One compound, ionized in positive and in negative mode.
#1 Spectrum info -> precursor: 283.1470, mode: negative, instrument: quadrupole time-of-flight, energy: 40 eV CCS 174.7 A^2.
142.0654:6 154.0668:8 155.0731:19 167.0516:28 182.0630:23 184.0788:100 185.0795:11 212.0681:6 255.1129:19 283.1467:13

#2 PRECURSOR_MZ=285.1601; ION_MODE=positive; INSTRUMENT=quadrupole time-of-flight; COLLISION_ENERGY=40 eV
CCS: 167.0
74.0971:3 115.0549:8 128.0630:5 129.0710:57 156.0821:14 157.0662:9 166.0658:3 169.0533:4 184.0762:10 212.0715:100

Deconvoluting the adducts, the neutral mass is 284.1543 from 283.1470 as [M-H]-, 284.1528 from 285.1601 as [M+H]+.
{"formula": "C17H20N2O2", "fragments": "from the [M+H]+ precursor, 212.0715 C13H10NO2+; 184.0762 C12H10NO+; 169.0533 C11H7NO+; 166.0658 C12H8N+; 156.0821 C11H10N+", "smiles": "CCN(CC)C(=O)c1cc(-c2ccccc2)c(C)[nH]c1=O"}
